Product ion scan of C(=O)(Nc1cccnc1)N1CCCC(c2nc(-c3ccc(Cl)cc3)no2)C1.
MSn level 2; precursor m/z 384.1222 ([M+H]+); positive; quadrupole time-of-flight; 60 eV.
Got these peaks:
minor [<5%]: 78.0341 [C5H4N+] / 84.0810 [C5H10N+] / 93.0451 [C5H5N2+] / 94.0291 [C5H4NO+] / 165.0221 [C8H6ClN2+]
moderate [5-30%]: 111.0000 [C6H4Cl+] / 151.0066 [C7H4ClN2+] / 179.0012 [C8H4ClN2O+]
major [>30%]: 121.0401 [C6H5N2O+]
